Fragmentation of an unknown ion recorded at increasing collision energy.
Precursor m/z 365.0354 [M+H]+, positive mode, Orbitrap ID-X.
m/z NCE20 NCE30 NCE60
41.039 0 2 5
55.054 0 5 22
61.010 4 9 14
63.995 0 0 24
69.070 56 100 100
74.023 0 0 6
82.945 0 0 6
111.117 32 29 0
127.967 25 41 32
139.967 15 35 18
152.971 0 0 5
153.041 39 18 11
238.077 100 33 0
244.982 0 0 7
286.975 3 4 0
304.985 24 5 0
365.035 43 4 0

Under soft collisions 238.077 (C10H18Cl2NO+) leads; under hard collisions 69.070 (C5H9+) leads.
1. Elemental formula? C12H20Cl4N2O2
2. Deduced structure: O=C(NCCCCCCCCNC(=O)C(Cl)Cl)C(Cl)Cl
